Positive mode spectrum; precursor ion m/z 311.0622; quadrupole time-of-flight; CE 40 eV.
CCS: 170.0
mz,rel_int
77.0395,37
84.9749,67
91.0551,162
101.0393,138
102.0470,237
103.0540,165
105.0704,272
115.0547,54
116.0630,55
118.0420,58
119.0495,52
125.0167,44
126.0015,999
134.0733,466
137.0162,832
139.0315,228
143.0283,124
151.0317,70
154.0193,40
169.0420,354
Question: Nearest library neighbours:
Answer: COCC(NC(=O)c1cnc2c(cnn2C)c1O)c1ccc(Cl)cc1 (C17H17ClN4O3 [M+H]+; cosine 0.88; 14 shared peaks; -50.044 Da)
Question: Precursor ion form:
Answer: [M+H]+
Question: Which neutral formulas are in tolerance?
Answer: C14H15ClN2O2S (+2.1 ppm), C7H14F3N2O6P (+2.5 ppm), C11H15FO7S (+8.6 ppm); 84 CHNOPSFCl formulas within 10 ppm
Question: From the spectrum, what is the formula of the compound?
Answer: C14H15ClN2O2S
Question: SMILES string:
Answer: c1cc(Cl)ccc1C(COC)NC(=O)c1csnc1C
